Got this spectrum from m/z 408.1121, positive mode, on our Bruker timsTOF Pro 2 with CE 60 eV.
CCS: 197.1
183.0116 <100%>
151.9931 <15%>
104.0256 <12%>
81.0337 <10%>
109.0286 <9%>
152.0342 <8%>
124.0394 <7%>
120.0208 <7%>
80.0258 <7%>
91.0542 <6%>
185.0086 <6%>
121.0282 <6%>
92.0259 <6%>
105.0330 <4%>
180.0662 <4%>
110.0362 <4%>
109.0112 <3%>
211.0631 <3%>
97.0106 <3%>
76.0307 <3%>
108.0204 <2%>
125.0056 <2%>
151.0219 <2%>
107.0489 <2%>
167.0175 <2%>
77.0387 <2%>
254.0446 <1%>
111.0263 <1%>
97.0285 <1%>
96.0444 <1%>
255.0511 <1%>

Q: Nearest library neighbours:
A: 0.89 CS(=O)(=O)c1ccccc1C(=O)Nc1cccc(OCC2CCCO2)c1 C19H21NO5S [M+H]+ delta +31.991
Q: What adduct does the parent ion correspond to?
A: [M+H]+
Q: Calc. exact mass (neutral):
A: 407.1039
Q: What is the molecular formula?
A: C19H21NO7S
Q: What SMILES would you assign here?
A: O=S(C)(=O)c1ccccc1C(=O)Nc1cc(OCC)c(OCC)cc1C(=O)O
Q: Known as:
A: 4,5-diethoxy-2-(2-methanesulfonylbenzamido)benzoic acid
